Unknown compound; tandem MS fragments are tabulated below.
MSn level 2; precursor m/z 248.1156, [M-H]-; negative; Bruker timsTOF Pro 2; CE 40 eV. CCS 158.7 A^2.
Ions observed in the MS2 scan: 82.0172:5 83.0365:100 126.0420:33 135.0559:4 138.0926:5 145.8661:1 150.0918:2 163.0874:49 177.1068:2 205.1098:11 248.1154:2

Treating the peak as [M-H]- leaves a neutral of 248.1156 + 1.0073 = 249.1229 Da.
The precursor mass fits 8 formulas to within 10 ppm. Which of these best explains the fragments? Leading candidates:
C11H15N5O2 +1.2 ppm, 98%
C8H16FN5O3 -3.4 ppm, 96%
C6H16ClN9 +4.6 ppm, 91%
C9H20N3O3P -5.4 ppm, 74%
Fragment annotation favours C11H15N5O2, with a +1.2 ppm error and RDBE of 7.
Given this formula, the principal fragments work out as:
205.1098 C10H13N4O-, loss of isocyanic acid (CHNO)
138.0926 C8H12NO-, loss of C3H2N4O
126.0420 C3H4N5O-, loss of C8H10O
83.0365 C2H3N4-, loss of C9H11NO2
Observed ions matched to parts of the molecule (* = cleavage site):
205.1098 *c1[nH]nnc1NC(=O)CC1C=CCCC1
138.0926 *NC(=O)CC1C=CCCC1
126.0420 *Nc1nn[nH]c1C(N)=O
83.0365 *Nc1nn[nH]c1*
Compound: 4-[2-(cyclohex-2-en-1-yl)acetamido]-1H-1,2,3-triazole-5-carboxamide. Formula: C11H15N5O2. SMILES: NC(=O)c1[nH]nnc1NC(=O)CC1C=CCCC1.
